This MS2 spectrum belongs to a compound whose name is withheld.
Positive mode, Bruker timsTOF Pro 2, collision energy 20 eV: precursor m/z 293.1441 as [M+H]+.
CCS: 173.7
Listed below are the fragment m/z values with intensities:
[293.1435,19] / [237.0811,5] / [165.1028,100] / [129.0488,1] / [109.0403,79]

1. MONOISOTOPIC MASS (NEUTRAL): 292.1358
2. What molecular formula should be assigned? C14H20N4OS
3. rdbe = 7
4. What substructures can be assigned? amide, pyrazole, thiazole
5. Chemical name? 1-tert-butyl-5-methyl-N-[(4-methyl-1,3-thiazol-2-yl)methyl]-1H-pyrazole-4-carboxamide
6. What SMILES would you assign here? Cc1csc(CNC(=O)c2cnn(C(C)(C)C)c2C)n1
